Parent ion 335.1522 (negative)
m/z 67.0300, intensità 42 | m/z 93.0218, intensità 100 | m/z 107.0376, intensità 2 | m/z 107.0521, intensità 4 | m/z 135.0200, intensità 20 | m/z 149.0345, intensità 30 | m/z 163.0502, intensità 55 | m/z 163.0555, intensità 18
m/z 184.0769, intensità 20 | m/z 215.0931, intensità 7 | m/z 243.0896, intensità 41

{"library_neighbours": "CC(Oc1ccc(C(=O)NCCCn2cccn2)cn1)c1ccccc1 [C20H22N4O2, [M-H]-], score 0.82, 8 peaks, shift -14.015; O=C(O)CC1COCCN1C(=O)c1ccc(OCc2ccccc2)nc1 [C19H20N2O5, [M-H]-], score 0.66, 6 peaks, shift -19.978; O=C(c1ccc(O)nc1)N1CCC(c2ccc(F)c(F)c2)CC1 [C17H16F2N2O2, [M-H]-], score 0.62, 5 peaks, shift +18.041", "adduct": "[M-H]-", "formula": "C19H20N4O2", "precursor_ion": "C19H19N4O2-", "rdbe": "12", "smiles": "O=C(NCCCn1ccnc1)c1ccc(OCc2ccccc2)nc1", "instrument": "Bruker timsTOF Pro 2", "collision_energy": "40 eV", "ccs": "194.5"}
